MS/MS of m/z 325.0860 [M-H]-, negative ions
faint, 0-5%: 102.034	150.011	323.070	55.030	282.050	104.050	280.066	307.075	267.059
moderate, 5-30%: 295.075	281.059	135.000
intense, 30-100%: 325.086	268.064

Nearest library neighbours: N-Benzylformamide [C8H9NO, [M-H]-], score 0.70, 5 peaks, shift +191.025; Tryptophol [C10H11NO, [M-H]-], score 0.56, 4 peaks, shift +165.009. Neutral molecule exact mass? 326.0934. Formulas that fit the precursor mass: C17H15ClN4O (-0.5 ppm), C11H20Cl2F4N2 (-2.1 ppm), C6H18Cl2F2N8O (-4.9 ppm); 37 CHNOPSFCl formulas within 5 ppm. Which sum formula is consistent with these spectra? C17H15ClN4O. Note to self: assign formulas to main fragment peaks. 295.075 C16H12ClN4-; 281.059 C15H10ClN4-; 268.064 C15H11ClN3-. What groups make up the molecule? alcohol; benzene ring; aryl chloride. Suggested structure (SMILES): OCCNc1nc(-c2ccccc2)nnc1-c1ccc(Cl)cc1. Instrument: Orbitrap ID-X. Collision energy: NCE 20/45/60 merged.
